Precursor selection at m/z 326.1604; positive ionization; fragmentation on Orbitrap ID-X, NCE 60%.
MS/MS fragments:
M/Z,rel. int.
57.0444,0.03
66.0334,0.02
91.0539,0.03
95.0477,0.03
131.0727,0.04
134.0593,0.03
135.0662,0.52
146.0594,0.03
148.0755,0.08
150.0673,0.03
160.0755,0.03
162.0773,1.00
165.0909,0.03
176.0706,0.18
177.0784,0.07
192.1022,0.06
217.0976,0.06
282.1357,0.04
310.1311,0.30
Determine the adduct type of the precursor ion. [M+H]+. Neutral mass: 325.1539. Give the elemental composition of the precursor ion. C17H20N5O2+. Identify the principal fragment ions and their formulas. 282.1357 C15H16N5O+; 192.1022 C11H14NO2+; 177.0784 C10H11NO2+; 176.0706 C10H10NO2+; 162.0773 C7H8N5+; 148.0755 C9H10NO+; 135.0662 C6H7N4+; 131.0727 C9H9N+. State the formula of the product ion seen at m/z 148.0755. C9H10NO+. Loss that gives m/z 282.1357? C2H4O. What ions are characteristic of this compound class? 91.0539 = benzyl/tropylium. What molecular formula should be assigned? C17H19N5O2. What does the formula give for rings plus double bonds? 11. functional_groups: methoxy, aniline nitrogen, benzene ring. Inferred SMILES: COc1cc2c(cc1OC)CN(c1ccc3nnc(C)n3n1)CC2.
